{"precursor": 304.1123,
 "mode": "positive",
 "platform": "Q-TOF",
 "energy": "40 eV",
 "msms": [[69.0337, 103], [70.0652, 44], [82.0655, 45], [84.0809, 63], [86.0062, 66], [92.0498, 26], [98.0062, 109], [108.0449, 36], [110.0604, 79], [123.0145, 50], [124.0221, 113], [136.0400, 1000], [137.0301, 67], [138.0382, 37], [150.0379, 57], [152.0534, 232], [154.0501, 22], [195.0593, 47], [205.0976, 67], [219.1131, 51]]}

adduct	[M+H]+
candidate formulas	C12H15F6NO (-2.5 ppm), C9H16F3N3O5 (+2.7 ppm), C15H17N3O2S (+2.9 ppm), C14H22ClNO2S (-3.1 ppm), C10H15F2N7S (-9.1 ppm); 44 CHNOPSFCl formulas within 10 ppm
formula	C15H17N3O2S
fragments	205.0976 C11H13N2O2+, 152.0534 C8H10NS+, 137.0301 C7H7NS+, 136.0400 C7H6NO2+, 124.0221 C6H6NS+, 110.0604 C6H8NO+, 98.0062 C4H4NS+, 69.0337 C4H5O+
groups	amide; piperidine; thiazole
smiles	O=C(c1cc(C2CC2)on1)N1CCCCC1c1nccs1
